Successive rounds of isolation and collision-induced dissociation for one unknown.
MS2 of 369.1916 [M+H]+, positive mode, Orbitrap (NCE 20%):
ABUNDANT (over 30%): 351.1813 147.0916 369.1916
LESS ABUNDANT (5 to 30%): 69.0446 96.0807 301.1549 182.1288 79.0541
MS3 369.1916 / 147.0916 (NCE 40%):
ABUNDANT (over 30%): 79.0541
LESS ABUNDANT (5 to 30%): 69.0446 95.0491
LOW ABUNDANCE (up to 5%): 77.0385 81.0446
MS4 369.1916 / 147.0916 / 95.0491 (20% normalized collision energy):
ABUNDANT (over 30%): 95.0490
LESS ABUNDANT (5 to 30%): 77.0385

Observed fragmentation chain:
C20H25N4O3+, minus C11H14N2O3 gives C9H11N2+
Formula	C20H24N4O3
Smiles	O=C1CCc2cc(CC(=O)NC3CC(Cn4cccn4)CC3O)ccc2N1
